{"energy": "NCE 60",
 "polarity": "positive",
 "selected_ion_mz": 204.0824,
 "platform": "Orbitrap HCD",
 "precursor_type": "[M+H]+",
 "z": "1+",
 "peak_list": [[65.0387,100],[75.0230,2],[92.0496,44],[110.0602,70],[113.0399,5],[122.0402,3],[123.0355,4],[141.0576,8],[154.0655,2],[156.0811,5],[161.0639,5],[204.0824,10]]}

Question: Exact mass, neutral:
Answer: 203.0746
Question: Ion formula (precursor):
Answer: C12H11FNO+
Question: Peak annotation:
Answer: 161.0639 C10H8FN+; 156.0811 C11H10N+; 141.0576 C10H7N+; 110.0602 C6H8NO+; 92.0496 C6H6N+
Question: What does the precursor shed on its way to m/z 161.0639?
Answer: C2H3O
Question: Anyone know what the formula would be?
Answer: C12H10FNO
Question: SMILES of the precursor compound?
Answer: Cc1ccc(=O)n(-c2cccc(F)c2)c1
Question: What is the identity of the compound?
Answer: Fluorofenidone
